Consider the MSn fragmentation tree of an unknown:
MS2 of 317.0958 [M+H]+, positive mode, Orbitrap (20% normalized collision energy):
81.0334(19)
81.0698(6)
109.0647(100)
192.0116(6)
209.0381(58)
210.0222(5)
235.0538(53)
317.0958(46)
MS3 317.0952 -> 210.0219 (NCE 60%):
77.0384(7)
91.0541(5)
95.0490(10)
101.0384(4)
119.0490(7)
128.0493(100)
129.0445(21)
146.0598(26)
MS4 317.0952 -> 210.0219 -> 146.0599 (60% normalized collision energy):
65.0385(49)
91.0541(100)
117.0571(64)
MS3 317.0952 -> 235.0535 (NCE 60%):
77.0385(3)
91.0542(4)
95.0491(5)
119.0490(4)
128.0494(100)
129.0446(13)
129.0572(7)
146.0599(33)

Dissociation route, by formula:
C16H17N2O3S+ -(C5H6O)-> C11H11N2O2S+
So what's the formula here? C16H16N2O3S
Structure, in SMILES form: CC(Cc1ccoc1)NS(=O)(=O)c1cccc2cccnc12
